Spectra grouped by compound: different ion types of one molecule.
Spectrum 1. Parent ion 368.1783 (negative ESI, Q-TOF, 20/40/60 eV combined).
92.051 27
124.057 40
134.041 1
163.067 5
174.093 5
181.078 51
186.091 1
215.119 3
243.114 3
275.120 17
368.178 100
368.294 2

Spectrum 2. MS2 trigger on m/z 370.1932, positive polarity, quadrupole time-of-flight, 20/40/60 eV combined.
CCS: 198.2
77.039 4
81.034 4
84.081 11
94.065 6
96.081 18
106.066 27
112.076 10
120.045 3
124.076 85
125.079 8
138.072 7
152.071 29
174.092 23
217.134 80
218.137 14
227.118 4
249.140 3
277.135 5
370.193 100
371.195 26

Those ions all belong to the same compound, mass 369.1856 from 368.1783 as [M-H]-; 369.1859 from 370.1932 as [M+H]+.
formula: C21H24FN3O2
fragments: from the [M+H]+ precursor, 217.134 C13H17N2O+; 152.071 C8H10NO2+; 124.076 C7H10NO+; 106.066 C7H8N+; 96.081 C6H10N+
smiles: Cc1ccc(F)cc1NC(=O)CN1CCC(C(=O)Nc2ccccc2)CC1
